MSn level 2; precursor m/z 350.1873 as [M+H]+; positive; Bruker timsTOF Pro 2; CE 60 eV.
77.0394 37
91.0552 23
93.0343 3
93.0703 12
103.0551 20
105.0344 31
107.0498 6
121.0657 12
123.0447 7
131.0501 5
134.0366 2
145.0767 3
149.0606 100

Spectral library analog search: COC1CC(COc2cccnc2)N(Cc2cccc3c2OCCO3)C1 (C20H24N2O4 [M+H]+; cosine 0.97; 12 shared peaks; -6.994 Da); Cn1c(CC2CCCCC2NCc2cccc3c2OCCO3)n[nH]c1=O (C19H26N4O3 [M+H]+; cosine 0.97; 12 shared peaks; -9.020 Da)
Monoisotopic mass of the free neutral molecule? 349.1790
Possible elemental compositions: C16H26F3N3S (+0.2 ppm), C18H24FN3O3 (-0.4 ppm), C21H23N3O2 (+2.9 ppm), C16H24ClN7 (+5.3 ppm), C10H25F2N5O6 (+7.8 ppm); 38 CHNOPSFCl formulas within 10 ppm
So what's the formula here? C21H23N3O2
Annotated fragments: 149.0606 C9H9O2+, 105.0344 C7H5O+, 77.0394 C6H5+
2D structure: c1cc(CN2CCC(c3c[nH]c4ncccc34)CC2)c2c(c1)OCCO2
